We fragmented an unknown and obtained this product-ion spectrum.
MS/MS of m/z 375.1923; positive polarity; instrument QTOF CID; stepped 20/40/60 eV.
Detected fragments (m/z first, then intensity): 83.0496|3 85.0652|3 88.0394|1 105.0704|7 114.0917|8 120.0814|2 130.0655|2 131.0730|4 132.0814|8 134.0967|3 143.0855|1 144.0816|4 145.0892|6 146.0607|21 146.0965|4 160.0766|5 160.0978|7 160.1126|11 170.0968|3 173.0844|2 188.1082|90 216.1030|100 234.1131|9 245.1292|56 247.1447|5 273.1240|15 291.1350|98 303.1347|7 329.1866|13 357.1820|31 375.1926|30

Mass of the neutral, [M+H]+ basis: 375.1923 - 1.0073 = 374.1850 Da
73 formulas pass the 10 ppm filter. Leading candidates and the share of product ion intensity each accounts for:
C11H28FN6O5P +2.0 ppm, 93%
C20H26N2O5 +2.3 ppm, 100%
C10H24F2N8O5 +3.3 ppm, 89%
Formula C20H26N2O5 matches the most product ion signal (+2.3 ppm, 9 rings plus double bonds).
Fragment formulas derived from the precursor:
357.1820 C20H25N2O4+, loss of water (H2O)
329.1866 C19H25N2O3+, loss of formic acid (or H2O + CO) (CH2O2)
291.1350 C15H19N2O4+, loss of C5H8O
273.1240 C15H17N2O3+, loss of C5H10O2
245.1292 C14H17N2O2+, loss of C6H10O3
216.1030 C13H14NO2+, loss of C7H13NO3
188.1082 C12H14NO+, loss of C8H13NO4
160.1126 C11H14N+, loss of C9H13NO5
146.0607 C9H8NO+, loss of C11H19NO4
Fragment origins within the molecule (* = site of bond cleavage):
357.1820 *C(=O)CN(C(=O)C1CCN(c2ccc(C)c(C)c2)C1=O)C1CCOCC1
329.1866 *CN(C(=O)C1CCN(c2ccc(C)c(C)c2)C1=O)C1CCOCC1
291.1350 *N(CC(=O)O)C(=O)C1CCN(c2ccc(C)c(C)c2)C1=O
273.1240 *C(=O)CN(*)C(=O)C1CCN(c2ccc(C)c(C)c2)C1=O
The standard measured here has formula C20H26N2O5 and structure C1CC(C(=O)N(CC(=O)O)C2CCOCC2)C(=O)N1c1ccc(C)c(C)c1.
